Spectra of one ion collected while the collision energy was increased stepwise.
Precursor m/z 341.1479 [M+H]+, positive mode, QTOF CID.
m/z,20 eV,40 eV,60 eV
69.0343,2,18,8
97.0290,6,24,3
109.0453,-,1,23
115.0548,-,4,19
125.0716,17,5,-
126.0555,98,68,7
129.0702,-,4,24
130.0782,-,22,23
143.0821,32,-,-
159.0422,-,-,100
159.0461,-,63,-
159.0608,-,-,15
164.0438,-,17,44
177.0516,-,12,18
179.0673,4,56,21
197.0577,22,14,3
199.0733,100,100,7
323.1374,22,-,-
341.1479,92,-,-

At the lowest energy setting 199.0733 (C11H10F3+) is the base peak; at the highest, 159.0422 (C8H6F3+) is.
Formula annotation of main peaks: 323.1374 C17H18F3N2O+; 199.0733 C11H10F3+; 197.0577 C11H8F3+; 177.0516 C11H7F2+; 159.0608 C11H8F+; 159.0422 C8H6F3+; 143.0821 C6H11N2O2+; 130.0782 C10H10+. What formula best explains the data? C17H19F3N2O2. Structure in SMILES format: CNC(=O)C1(C(=O)NC2CC(c3ccc(C(F)(F)F)cc3)C2)CC1. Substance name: N'1-methyl-N1-[(1r,3r)-3-[4-(trifluoromethyl)phenyl]cyclobutyl]cyclopropane-1,1-dicarboxamide.
